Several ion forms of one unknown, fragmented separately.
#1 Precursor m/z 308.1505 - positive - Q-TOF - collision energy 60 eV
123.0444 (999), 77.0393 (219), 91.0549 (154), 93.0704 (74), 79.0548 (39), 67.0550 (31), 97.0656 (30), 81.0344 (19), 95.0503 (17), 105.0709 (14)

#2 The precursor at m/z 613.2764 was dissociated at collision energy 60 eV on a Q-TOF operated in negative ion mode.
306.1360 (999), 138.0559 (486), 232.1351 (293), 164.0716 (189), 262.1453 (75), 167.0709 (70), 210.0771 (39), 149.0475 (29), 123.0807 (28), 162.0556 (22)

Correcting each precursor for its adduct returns 307.1432 from 308.1505 as [M+H]+, 307.1418 from 613.2764 as [2M-H]-.
FORMULA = C16H21NO5
FRAGMENTS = from the [2M-H]- precursor, 306.1360 C16H20NO5-; 262.1453 C15H20NO3-; 232.1351 C14H18NO2-; 164.0716 C9H10NO2-; 138.0559 C7H8NO2-
SMILES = C1C(C(=O)O)CC12CC(NC(=O)c1c(C)coc1C)CCO2
